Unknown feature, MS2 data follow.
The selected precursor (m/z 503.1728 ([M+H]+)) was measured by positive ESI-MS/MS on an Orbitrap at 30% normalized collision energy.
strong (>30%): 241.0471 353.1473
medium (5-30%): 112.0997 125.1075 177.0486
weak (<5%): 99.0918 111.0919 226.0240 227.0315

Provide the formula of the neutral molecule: C23H30N6OS3
Candidate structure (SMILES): O=C(CN1CCN(CCSc2nc3ccccc3[nH]2)CC1)Nc1c(SC)cc(C)nc1SC
